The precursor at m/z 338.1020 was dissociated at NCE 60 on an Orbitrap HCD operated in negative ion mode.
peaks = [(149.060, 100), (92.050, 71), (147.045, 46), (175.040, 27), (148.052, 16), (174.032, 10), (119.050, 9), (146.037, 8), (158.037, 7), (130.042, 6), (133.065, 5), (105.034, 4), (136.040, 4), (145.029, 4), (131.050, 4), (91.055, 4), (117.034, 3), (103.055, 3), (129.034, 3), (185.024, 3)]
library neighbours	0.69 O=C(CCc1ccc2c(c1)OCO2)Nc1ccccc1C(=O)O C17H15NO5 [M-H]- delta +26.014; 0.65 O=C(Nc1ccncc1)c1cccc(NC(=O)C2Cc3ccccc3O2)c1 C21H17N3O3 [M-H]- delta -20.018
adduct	[M-H]-
neutral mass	339.1107
formula	C19H17NO5
fragments	149.060 C9H9O2-, 147.045 C9H7O2-, 92.050 C6H6N-
smiles	O=C(O)c1ccc(NC(=O)C2CC2c2ccc3c(c2)OCCO3)cc1
